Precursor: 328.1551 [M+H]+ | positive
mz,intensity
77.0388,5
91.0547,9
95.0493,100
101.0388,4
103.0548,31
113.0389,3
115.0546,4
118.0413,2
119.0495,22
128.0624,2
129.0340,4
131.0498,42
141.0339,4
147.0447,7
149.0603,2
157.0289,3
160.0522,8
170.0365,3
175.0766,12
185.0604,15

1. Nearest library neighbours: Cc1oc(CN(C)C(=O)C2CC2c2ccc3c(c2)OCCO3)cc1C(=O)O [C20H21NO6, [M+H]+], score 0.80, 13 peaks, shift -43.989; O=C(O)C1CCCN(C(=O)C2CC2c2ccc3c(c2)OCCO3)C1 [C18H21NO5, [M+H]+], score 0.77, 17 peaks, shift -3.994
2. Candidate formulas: C16H22FNO5 (-1.2 ppm), C11H23ClFN5O3 (+1.5 ppm), C19H21NO4 (+2.3 ppm), C9H23Cl2N9 (+7.6 ppm); 38 CHNOPSFCl formulas within 10 ppm
3. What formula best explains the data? C19H21NO4
4. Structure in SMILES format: C(c1ccc(C)o1)N(C)C(=O)C1CC1c1ccc2c(c1)OCCO2
5. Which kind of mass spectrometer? Bruker timsTOF Pro 2
6. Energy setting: 60 eV
7. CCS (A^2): 180.0
